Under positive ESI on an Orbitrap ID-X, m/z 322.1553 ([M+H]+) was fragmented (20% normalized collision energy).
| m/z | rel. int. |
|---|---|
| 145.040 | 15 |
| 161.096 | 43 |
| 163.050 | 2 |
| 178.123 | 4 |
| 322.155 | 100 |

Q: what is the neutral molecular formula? C19H19N3O2. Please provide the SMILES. CC(C)(C)c1ccc(C(=O)Nc2cc(-c3ccccn3)no2)cc1. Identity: 4-TERT-BUTYL-N-[3-(PYRIDIN-2-YL)-1,2-OXAZOL-5-YL]BENZAMIDE.
